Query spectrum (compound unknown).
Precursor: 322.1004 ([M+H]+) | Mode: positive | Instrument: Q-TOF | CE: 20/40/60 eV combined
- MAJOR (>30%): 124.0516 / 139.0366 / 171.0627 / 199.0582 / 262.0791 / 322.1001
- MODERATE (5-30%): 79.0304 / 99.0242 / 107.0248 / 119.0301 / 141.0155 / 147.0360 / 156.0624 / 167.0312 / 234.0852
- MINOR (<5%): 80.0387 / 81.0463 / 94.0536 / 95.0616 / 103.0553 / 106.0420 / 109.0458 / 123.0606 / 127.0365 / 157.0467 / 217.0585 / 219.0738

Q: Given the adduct [M+H]+, what is the neutral mass? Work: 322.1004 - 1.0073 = 321.0931 Da.
10 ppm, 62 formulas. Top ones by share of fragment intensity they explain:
C12H14F3N3O4 -1.6 ppm, 100%
C15H13F2N3O3 +1.9 ppm, 100%
C10H14ClF2N7O +4.6 ppm, 100%
C15H16FN3O2S -5.0 ppm, 100%
While C15H13F2N3O3 and C12H14F3N3O4 explain an equal share of the peaks, the assignment goes to C15H13F2N3O3 (+1.9 ppm, RDBE 10).
Proposed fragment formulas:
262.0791 C13H10F2N3O+, loss of C2H4O2
234.0852 C12H10F2N3+, loss of C3H4O3
199.0582 C10H9F2O2+, loss of C5H5N3O
171.0627 C9H9F2O+, loss of C6H5N3O2
167.0312 C9H5F2O+, loss of C6H9N3O2
156.0624 C8H8F2N+, loss of C7H6N2O3
139.0366 C8H5F2+, loss of C7H9N3O3
Annotation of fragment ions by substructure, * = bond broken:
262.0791 *C(C)(NC(=O)c1cnccn1)c1cc(F)ccc1F
199.0582 *C(C)(C(=O)OC)c1cc(F)ccc1F
171.0627 *C(=O)C(*)(C)c1cc(F)ccc1F
167.0312 *C(=O)C(*)(C)c1cc(F)ccc1F
Best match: c1(F)ccc(F)c(C(C)(NC(=O)c2cnccn2)C(=O)OC)c1 [C15H13F2N3O3]
